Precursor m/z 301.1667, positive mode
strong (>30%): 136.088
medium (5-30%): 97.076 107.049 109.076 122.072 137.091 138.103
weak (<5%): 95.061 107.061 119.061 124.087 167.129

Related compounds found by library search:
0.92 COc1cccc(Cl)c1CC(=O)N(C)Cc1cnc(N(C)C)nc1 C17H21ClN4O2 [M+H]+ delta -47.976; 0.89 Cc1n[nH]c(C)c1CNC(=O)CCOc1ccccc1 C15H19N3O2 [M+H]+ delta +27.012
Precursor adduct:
[M+H]+
Candidate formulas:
C8H22ClFN8O (+1.7 ppm), C16H20N4O2 (+2.7 ppm), C15H25ClN2O2 (-3.4 ppm), C8H25ClN8S (-5.7 ppm), C10H25ClN4O4 (+10.0 ppm); 25 CHNOPSFCl formulas within 10 ppm
Identify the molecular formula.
C16H20N4O2
Annotated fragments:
138.103 C7H12N3+, 136.088 C7H10N3+, 107.049 C7H7O+
What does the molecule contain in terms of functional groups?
amide; phenol; benzene ring; pyrimidine
What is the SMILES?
CN(Cc1cnc(N(C)C)nc1)C(=O)Cc1ccccc1O
Which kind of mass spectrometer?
Bruker timsTOF Pro 2
CE:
40 eV
Collision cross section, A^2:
163.8
